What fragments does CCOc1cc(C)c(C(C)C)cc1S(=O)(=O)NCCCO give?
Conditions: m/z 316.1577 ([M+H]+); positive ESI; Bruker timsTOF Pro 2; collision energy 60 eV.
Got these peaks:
+++ (30-100%)	91.054 [C7H7+] 105.070 [C8H9+] 133.065 [C9H9O+] 134.073 [C9H10O+]
++ (5-30%)	77.039 [C6H5+] 79.055 103.055 [C8H7+] 107.086 [C8H11+] 109.065 111.027 115.055 [C9H7+] 117.071 [C9H9+] 119.086 [C9H11+] 120.057 120.093 [C9H12+] 121.065 135.027 135.080 [C9H11O+] 165.037 [C9H9OS+] 182.040 [C9H10O2S+]
Ion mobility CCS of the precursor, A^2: 175.3
